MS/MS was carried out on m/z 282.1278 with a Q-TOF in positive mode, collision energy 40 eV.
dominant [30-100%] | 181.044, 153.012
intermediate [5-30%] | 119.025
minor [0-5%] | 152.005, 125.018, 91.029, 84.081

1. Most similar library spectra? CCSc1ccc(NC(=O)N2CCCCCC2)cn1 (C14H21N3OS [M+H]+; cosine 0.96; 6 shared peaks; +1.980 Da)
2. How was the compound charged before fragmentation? [M+H]+
3. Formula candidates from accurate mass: C21H15N (+0.3 ppm), C11H13F2N7 (+1.7 ppm), C13H19N3O2S (+2.6 ppm), C18H16FNO (-3.8 ppm), C10H18ClF2N5 (-4.8 ppm); 20 CHNOPSFCl formulas within 10 ppm
4. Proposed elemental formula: C13H19N3O2S
5. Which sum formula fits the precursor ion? C13H20N3O2S+
6. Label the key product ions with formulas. 181.044 C8H9N2OS+, 153.012 C6H5N2OS+, 119.025 C6H3N2O+
7. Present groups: alcohol; urea; thioether; pyridine; piperidine
8. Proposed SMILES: CCSc1ccc(NC(=O)N2CCCC(O)C2)cn1
